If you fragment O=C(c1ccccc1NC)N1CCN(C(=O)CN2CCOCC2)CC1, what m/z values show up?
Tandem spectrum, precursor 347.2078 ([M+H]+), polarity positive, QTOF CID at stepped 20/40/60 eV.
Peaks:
77.0392 6, 79.0547 5, 91.0548 8, 100.0762 43, 106.0656 13, 116.0499 13, 134.0604 100, 214.1556 7, 347.2083 48
